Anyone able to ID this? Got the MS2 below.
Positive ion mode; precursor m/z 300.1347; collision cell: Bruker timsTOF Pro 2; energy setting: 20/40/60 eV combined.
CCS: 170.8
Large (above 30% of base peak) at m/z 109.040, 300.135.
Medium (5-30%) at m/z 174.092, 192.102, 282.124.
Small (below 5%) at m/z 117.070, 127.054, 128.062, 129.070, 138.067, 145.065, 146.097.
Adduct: [M+H]+
Exact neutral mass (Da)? 299.1270
What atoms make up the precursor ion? C16H18N3O3+
What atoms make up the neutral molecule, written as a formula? C16H17N3O3
Give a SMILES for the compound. Cc1cc(C(=O)N2CC(C(=O)O)C(c3ccccc3)C2)n[nH]1
